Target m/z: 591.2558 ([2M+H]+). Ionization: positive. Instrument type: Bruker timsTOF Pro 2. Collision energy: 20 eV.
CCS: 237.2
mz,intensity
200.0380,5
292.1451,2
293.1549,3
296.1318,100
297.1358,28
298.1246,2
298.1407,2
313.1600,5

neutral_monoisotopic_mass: 295.1242
Top-ranked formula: C15H21NO3S
Major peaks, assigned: 296.1318 C15H22NO3S+; 200.0380 C8H10NO3S+
Compound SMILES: c1(S(=O)(=O)C(C)C)ccc(CC(=O)NC(C)C=C)cc1
